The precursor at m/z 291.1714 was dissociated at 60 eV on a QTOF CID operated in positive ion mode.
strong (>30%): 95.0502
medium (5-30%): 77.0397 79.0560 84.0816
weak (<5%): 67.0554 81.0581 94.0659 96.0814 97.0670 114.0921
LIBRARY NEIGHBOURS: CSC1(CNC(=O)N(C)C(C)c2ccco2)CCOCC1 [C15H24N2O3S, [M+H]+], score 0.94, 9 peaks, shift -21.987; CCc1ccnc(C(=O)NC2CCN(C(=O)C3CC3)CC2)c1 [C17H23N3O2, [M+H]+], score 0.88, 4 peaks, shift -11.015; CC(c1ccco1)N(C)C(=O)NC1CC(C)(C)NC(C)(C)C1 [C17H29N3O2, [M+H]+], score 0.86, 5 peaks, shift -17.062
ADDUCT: [M+H]+
NEUTRAL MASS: 290.1630
CANDIDATE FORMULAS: C16H22N2O3 (+3.7 ppm), C14H19FN6 (-4.8 ppm), C13H26N2O3S (-7.9 ppm); 16 CHNOPSFCl formulas within 10 ppm
FORMULA: C16H22N2O3
FRAGMENTS: 95.0502 C6H7O+; 79.0560 C6H7+; 77.0397 C6H5+
SMILES: o1cccc1C(C)N(C(=O)NC1CC2CCC1O2)C1CC1
